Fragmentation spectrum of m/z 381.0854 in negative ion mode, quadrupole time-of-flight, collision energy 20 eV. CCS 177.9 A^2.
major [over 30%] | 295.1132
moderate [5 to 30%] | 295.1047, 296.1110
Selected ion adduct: [M+Cl]-. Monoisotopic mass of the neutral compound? 346.1163. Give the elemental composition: C15H20F2N2O3S. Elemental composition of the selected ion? C15H20ClF2N2O3S-. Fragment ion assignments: 295.1132 C14H19N2O3S-. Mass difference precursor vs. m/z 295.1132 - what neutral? CHClF2. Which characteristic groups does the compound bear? amide; sulfone; aniline nitrogen; benzene ring. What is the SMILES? O=C(CCNc1ccccc1S(=O)(=O)C(F)F)NC1CCCC1.
